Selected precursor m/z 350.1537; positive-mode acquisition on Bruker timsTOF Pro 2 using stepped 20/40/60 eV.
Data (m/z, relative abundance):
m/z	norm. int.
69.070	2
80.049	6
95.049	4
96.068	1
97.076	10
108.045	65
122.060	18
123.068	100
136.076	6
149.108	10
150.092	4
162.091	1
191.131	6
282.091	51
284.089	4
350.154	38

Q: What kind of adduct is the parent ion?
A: [M+H]+
Q: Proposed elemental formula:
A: C17H23N3O3S
Q: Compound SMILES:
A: C1(C(C)N(c2ccc(OC)cc2)S(=O)(=O)c2cn(C)c(C)n2)CC1
